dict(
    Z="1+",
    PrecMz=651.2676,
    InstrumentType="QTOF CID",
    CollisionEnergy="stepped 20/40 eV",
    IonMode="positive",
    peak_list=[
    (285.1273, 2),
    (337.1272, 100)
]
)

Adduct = [2M+Na]+
Formula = C16H18N4O3
